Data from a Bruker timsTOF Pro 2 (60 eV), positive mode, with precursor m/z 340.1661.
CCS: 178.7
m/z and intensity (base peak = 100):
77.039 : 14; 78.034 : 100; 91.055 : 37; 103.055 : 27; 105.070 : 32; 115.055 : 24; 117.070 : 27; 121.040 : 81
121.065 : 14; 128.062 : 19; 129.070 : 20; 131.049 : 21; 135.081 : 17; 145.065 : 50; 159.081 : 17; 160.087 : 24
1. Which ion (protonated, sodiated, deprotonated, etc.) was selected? [M+H]+
2. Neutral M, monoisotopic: 339.1583
3. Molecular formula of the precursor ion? C19H22N3O3+
4. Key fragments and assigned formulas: 160.087 C9H10N3+, 145.065 C10H9O+, 121.040 C6H5N2O+, 117.070 C9H9+, 105.070 C8H9+, 103.055 C8H7+, 91.055 C7H7+, 78.034 C5H4N+
5. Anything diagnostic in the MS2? 91.055 = benzyl/tropylium
6. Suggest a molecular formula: C19H21N3O3
7. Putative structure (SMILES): COc1ccc2c(c1)C(C)CN(C(=O)c1ccc(C(N)=O)cn1)CC2
